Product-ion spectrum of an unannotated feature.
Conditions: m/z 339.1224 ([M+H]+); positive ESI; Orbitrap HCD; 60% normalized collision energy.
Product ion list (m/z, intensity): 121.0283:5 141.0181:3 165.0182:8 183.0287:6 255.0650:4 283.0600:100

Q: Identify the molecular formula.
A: C20H18O5
Q: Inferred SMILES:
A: CC1(C)CCc2c(cc3occ(-c4ccc(O)cc4)c(=O)c3c2O)O1
Q: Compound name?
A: Dihydroalpinumisoflavone
